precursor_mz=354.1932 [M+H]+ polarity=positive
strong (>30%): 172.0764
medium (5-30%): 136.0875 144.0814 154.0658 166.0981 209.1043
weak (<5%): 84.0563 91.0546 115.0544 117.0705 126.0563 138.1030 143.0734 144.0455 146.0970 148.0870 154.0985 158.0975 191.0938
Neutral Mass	353.1852
Formula	C19H23N5O2
Fragments	172.0764 C11H10NO+; 154.0658 C11H8N+; 144.0814 C10H10N+
Smiles	CCn1c(C(=O)NCC2CCOC2c2nnc(C)[nH]2)cc2ccccc21
Instrument	Bruker timsTOF Pro 2
Collision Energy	40 eV
Ccs	187.7
